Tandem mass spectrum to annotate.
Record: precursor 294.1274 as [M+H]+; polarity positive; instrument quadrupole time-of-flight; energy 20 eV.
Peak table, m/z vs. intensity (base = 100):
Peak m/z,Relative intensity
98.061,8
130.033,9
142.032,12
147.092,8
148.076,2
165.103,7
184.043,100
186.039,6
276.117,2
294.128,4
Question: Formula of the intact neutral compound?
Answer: C14H19N3O2S
Question: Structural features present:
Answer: amide; thiazole
Question: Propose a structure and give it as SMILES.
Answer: Cc1sc(=O)n(CCC(=O)NCCn2cccc2)c1C
Question: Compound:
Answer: 3-(4,5-dimethyl-2-oxo-2,3-dihydro-1,3-thiazol-3-yl)-N-[2-(1H-pyrrol-1-yl)ethyl]propanamide
